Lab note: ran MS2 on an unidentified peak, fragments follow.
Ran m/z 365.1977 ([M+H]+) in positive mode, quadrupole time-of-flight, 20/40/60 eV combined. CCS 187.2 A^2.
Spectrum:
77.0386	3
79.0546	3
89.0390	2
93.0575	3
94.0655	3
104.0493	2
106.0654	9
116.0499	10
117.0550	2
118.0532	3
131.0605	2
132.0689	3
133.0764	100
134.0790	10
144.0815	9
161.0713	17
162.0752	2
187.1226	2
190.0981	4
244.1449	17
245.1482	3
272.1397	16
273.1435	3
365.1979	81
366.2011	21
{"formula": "C21H24N4O2", "smiles": "O=C(Nc1ccccc1)C1CCN(C(=O)c2ccc3c(n2)CNCC3)CC1", "name": "N-phenyl-1-(5,6,7,8-tetrahydro-1,7-naphthyridine-2-carbonyl)piperidine-4-carboxamide"}
